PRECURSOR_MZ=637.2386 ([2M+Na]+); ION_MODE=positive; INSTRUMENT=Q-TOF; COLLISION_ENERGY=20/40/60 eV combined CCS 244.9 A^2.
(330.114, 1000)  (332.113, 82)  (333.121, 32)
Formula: C16H21NO3S
Fragments: 330.114 C16H21NNaO3S+
Rdbe: 7
